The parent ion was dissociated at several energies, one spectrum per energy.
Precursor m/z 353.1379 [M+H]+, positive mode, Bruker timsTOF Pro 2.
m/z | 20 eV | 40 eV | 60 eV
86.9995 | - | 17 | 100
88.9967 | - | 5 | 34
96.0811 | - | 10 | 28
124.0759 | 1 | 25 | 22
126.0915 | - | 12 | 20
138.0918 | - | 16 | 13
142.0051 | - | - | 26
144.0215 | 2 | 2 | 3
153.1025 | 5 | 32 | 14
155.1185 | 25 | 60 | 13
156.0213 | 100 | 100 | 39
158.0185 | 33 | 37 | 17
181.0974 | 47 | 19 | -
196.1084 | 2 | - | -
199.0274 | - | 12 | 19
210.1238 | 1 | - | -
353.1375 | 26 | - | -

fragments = 199.0274 C8H8ClN2O2+, 181.0974 C9H13N2O2+, 156.0213 C7H7ClNO+, 155.1185 C8H15N2O+, 153.1025 C8H13N2O+, 142.0051 C6H5ClNO+, 138.0918 C8H12NO+, 126.0915 C7H12NO+
formula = C16H21ClN4O3
smiles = COc1ncc(CNC(=O)N2CCCC3C(=O)N(C)CC32)cc1Cl
